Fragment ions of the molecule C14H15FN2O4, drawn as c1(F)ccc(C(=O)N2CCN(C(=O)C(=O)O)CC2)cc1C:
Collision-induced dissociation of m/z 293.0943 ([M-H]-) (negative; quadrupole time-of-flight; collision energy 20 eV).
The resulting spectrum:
intense (30-100%):
219.0943 [C12H12FN2O-]	221.1103 [C12H14FN2O-]
moderate (5-30%):
164.0518 [C9H7FNO-]	166.0672 [C9H9FNO-]
faint (0-5%):
109.0468 [C7H6F-]	265.0991 [C13H14FN2O3-]
CCS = 175.4
